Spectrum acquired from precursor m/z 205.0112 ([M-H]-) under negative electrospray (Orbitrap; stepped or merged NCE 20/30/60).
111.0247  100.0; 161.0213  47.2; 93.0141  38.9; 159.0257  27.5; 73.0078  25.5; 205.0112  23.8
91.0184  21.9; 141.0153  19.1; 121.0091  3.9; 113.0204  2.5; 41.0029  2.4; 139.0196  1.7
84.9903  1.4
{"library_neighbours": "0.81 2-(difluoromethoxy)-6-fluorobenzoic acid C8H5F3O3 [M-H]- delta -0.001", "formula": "C8H5F3O3", "fragments": "161.0213 C7H4F3O-, 111.0247 C6H4FO-, 93.0141 C6H2F-, 91.0184 C6H3O-, 73.0078 C6H-", "rdbe": "5", "groups": "carboxylic acid, benzene ring, aryl fluoride", "smiles": "FC(F)Oc1ccc(C(=O)O)cc1F", "name": "4-(difluoromethoxy)-3-fluorobenzoic acid"}
